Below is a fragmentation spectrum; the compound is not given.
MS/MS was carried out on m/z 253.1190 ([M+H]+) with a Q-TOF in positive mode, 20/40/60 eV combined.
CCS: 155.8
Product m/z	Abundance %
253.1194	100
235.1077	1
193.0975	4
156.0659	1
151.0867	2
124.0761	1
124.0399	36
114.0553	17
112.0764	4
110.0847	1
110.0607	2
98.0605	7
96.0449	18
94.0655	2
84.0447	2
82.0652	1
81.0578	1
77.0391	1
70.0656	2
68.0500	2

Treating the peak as [M+H]+ leaves a neutral of 253.1190 - 1.0073 = 252.1117 Da.
10 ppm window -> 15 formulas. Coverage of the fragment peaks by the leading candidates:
C9H17FN2O5 -1.7 ppm, 35%
C12H16N2O4 +2.8 ppm, 100%
C10H18F2N2OS +3.7 ppm, 43%
C7H17ClN6O2 +6.2 ppm, 41%
C10H13FN6O -7.0 ppm, 47%
Second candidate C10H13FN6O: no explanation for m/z 156.0659. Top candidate C12H16N2O4: C7H10NO3+.
Preferred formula C12H16N2O4 -- +2.8 ppm, RDBE 6, strongest fragment support.
Peak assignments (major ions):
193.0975 C10H13N2O2+, loss of acetic acid (C2H4O2)
124.0399 C6H6NO2+, loss of C6H11NO2
114.0553 C5H8NO2+, loss of C7H9NO2
112.0764 C6H10NO+, loss of C6H7NO3
98.0605 C5H8NO+, loss of C7H9NO3
96.0449 C5H6NO+, loss of C7H11NO3
Rough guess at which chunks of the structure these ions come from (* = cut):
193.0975 *CN(C(=O)c1oc(C)nc1C)C1CC1
124.0399 *C(=O)c1oc(C)nc1C
98.0605 *c1oc(C)nc1C
96.0449 *c1oc(C)nc1C
Spectrum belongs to 3-[N-cyclopropyl-1-(2,4-dimethyl-1,3-oxazol-5-yl)formamido]propanoic acid (C12H16N2O4); structure given as Cc1nc(C)c(C(=O)N(CCC(=O)O)C2CC2)o1.
